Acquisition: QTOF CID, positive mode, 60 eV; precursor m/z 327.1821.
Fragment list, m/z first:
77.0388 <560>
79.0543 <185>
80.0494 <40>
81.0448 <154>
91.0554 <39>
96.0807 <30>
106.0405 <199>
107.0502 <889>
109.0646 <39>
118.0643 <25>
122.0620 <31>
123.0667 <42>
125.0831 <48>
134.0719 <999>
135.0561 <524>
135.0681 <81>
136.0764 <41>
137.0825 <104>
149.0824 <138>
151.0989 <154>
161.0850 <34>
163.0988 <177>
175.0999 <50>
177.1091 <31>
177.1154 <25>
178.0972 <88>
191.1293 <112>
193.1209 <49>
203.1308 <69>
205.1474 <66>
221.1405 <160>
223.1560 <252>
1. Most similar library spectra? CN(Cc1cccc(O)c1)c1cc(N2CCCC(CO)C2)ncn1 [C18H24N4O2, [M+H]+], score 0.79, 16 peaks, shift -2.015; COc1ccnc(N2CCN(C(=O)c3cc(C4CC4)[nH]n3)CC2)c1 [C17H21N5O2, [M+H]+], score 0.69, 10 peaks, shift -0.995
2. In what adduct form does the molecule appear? [M+H]+
3. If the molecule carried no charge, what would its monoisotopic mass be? 326.1743
4. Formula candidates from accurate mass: C18H22N4O2 (+1.7 ppm), C18H30OS2 (+3.1 ppm), C10H27ClN8S (-6.0 ppm), C13H28FN2O4P (-6.9 ppm); 34 CHNOPSFCl formulas within 10 ppm
5. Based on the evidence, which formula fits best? C18H22N4O2
6. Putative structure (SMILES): COc1ccccc1C1CN(C(=O)c2n[nH]c3c2CCC3)CCN1
